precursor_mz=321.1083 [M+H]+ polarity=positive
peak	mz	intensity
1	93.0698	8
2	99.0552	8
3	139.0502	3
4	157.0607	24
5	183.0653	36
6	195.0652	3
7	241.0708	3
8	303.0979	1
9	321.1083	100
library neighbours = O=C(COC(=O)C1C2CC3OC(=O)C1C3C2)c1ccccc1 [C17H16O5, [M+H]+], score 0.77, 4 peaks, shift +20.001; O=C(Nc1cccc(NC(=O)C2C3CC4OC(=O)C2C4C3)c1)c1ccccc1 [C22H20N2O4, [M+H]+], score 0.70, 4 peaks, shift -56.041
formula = C15H16N2O6
fragments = 183.0653 C9H11O4+; 157.0607 C6H9N2O3+; 139.0502 C6H7N2O2+; 99.0552 C4H7N2O+; 93.0698 C7H9+
rdbe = 9
smiles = Cc1cc(NC(=O)COC(=O)C2C3CC4OC(=O)C2C4C3)no1
instrument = Orbitrap ID-X
collision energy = NCE 20
